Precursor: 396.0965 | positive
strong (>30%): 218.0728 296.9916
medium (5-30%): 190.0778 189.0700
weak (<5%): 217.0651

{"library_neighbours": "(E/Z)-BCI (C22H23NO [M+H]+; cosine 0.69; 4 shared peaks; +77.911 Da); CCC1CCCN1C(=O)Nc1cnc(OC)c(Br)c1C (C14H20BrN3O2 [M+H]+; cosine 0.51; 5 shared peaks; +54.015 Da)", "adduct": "[M+H]+", "formula": "C22H22BrNO", "fragments": "296.9916 C16H10BrO+; 218.0728 C16H10O+; 217.0651 C16H9O+; 190.0778 C15H10+; 189.0700 C15H9+", "class": "Indanones", "smiles": "O=C1C(=Cc2ccccc2)C(NC2CCCCC2)c2cc(Br)ccc21", "instrument": "Orbitrap ID-X", "collision_energy": "merged NCE 15/20/60"}
